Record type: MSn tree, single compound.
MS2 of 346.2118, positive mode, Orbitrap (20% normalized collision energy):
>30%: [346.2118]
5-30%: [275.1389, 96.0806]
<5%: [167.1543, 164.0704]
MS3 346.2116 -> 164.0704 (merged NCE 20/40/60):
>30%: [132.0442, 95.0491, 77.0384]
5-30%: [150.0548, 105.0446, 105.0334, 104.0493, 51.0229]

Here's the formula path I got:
C19H28N3O3+ -(C10H18N2O)-> C9H10NO2+
ADDUCT	[M+H]+
FORMULA	C19H27N3O3
SMILES	COC(=O)c1ccccc1NC(=O)CN1CCC(N2CCCC2)CC1
